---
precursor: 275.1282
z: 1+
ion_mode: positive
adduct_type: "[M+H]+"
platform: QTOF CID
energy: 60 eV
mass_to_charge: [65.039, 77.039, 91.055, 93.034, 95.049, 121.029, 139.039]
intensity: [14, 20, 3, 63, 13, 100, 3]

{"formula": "C16H18O4", "groups": "ester; benzene ring; alkyne", "smiles": "C#CCCOC(=O)c1ccc(OC2CCOCC2)cc1"}
